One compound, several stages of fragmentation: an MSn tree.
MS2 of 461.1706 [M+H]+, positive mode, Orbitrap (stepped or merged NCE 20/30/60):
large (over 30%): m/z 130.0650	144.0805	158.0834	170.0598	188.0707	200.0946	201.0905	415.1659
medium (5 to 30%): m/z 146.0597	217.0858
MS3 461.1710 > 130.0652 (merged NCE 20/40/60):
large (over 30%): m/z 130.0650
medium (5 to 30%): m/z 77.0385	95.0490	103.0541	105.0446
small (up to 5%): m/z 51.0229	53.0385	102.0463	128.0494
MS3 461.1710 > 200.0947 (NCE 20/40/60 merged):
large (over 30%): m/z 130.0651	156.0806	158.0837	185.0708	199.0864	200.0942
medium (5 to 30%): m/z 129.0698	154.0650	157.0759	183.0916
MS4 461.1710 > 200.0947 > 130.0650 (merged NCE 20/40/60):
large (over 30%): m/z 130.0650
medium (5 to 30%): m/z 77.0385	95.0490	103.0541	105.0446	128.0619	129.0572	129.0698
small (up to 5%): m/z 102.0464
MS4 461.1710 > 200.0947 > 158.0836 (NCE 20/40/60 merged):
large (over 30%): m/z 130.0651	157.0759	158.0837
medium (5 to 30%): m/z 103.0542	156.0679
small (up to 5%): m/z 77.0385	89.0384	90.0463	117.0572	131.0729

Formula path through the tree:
C26H25N2O6+ -(C17H17NO6)-> C9H8N+
C26H25N2O6+ -(C14H13O5)-> C12H12N2O+ -(C3H4NO)-> C9H8N+
C26H25N2O6+ -(C14H13O5)-> C12H12N2O+ -(C2H2O)-> C10H10N2+
Formula: C26H24N2O6
Class: Organic acids and derivatives > Carboxylic acids and derivatives
Smiles: c1(OCC(=O)NC(Cc2c[nH]c3ccccc23)C(=O)O)ccc2c3c(c(=O)oc2c1C)CCC3
Name: EiM07-17170
